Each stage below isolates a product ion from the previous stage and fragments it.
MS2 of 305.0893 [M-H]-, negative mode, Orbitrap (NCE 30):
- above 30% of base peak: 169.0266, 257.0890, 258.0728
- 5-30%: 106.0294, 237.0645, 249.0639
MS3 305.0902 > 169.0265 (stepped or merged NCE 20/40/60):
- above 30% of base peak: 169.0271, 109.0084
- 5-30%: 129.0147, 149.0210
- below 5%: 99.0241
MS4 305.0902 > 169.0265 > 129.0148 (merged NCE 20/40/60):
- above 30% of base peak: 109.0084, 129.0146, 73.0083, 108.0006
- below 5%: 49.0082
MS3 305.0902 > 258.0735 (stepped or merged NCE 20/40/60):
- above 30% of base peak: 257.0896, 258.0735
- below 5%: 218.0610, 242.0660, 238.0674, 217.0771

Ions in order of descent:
C16H12F3N2O- -(C7H8N2O)-> C9H4F3- -(F2H2)-> C9H2F-
C16H12F3N2O- -(CH2FN)-> C15H10F2NO-
FORMULA	C16H13F3N2O
SMILES	N#CC1(CC(=O)NCC#Cc2ccc(C(F)(F)F)cc2)CC1
NAME	2-(1-cyanocyclopropyl)-N-{3-[4-(trifluoromethyl)phenyl]prop-2-yn-1-yl}acetamide
